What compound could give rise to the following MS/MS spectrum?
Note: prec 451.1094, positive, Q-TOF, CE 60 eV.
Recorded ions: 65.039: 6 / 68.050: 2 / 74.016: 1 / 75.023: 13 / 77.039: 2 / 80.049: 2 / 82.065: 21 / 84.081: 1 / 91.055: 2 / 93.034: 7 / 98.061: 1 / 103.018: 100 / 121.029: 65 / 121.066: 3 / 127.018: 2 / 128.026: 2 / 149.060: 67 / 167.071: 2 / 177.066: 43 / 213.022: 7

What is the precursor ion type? [M+H]+
How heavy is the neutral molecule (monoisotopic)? 450.1016
Ion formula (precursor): C21H24ClN2O5S+
Peak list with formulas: 149.060 C9H9O2+; 121.029 C7H5O2+; 103.018 C7H3O+; 82.065 C5H8N+; 75.023 C6H3+
Deduce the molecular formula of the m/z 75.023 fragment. C6H3+
The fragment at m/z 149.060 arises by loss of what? C12H15ClN2O3S
Give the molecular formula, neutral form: C21H23ClN2O5S
IHD? 11
Key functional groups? ester; amide; sulfonamide; benzene ring; piperidine; aryl chloride
Structure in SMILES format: CCOC(=O)c1ccc(S(=O)(=O)N2CCC(C(=O)Nc3ccc(Cl)cc3)CC2)cc1
